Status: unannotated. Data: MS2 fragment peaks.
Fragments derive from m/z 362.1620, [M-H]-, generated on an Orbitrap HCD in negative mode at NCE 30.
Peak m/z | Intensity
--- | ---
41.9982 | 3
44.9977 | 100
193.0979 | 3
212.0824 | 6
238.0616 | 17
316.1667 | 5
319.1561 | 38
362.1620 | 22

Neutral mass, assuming [M-H]-: 362.1620 + 1.0073 = 363.1693 Da.
How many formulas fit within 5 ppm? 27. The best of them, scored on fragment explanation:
C20H21N5O2 -0.7 ppm, 97%
C11H23FN9O2P -1.0 ppm, 97%
C12H25N7O4S +1.1 ppm, 97%
C11H27ClFN5O5 +2.2 ppm, 96%
Equal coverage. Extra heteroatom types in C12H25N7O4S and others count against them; C20H21N5O2 stands (-0.7 ppm, RDBE 13).
Product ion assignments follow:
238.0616 C13H8N3O2-, loss of C7H12N2
212.0824 C12H10N3O-, loss of C8H10N2O
41.9982 CNO-, loss of C19H20N4O; cyanate
Structural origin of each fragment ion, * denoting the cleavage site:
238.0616 *C(=O)Nc1cccc(C(=O)Nc2ccncc2)c1
212.0824 *Nc1cccc(C(=O)Nc2ccncc2)c1
Our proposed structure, CC(C)(C)c1cc(C(=O)Nc2cccc(C(=O)Nc3ccncc3)c2)n[nH]1, matches the formula C20H21N5O2.
